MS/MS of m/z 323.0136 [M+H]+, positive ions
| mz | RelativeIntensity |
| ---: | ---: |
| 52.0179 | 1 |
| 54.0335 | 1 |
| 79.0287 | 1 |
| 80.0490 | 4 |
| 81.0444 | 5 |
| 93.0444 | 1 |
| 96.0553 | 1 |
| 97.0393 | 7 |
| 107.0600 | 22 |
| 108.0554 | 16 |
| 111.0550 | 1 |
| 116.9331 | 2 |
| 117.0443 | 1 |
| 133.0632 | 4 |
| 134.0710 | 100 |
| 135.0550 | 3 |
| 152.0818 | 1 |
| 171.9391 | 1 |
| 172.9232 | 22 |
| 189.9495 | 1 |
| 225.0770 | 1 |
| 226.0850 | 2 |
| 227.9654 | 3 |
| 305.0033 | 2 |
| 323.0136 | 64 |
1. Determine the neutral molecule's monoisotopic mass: 322.0065
2. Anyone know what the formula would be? C12H11BrN4O2
3. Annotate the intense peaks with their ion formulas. 172.9232 C5H2BrO2+; 134.0710 C7H8N3+; 133.0632 C7H7N3+; 108.0554 C5H6N3+; 107.0600 C6H7N2+; 97.0393 C4H5N2O+; 81.0444 C4H5N2+; 80.0490 C5H6N+
4. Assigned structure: O=C(NC1CN(c2cnccn2)C1)c1ccc(Br)o1
5. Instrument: Orbitrap ID-X
6. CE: NCE 20/30/60 merged
